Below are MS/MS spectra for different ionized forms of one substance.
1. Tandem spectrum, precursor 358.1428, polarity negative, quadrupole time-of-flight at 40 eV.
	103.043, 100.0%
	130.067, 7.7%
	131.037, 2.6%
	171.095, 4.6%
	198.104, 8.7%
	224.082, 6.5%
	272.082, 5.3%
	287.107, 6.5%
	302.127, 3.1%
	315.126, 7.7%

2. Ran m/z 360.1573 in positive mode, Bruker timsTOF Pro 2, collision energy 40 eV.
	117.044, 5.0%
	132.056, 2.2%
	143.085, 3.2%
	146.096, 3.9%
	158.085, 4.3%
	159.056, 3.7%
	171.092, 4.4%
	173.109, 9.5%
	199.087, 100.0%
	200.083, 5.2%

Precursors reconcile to 359.1501 from 358.1428 as [M-H]-, 359.1500 from 360.1573 as [M+H]+.
formula	C19H17N7O
fragments	from the [M-H]- precursor, 198.104 C12H12N3-; 171.095 C11H11N2-; 103.043 C7H5N-
name	3,5-dimethyl-1-phenyl-N-[3-(1H-1,2,3,4-tetrazol-5-yl)phenyl]-1H-pyrazole-4-carboxamide
smiles	Cc1nn(-c2ccccc2)c(C)c1C(=O)Nc1cccc(-c2nnn[nH]2)c1
